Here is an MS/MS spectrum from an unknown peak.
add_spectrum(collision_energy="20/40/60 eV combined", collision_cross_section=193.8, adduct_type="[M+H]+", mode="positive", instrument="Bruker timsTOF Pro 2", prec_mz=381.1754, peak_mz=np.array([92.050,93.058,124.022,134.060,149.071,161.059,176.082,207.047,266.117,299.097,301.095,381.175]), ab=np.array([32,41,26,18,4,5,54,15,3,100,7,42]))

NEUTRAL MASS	380.1671
PRECURSOR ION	C21H25N4OS+
FORMULA	C21H24N4OS
SMILES	COc1ccc(-c2nnc(SCc3cccnc3)n2C2CCCCC2)cc1
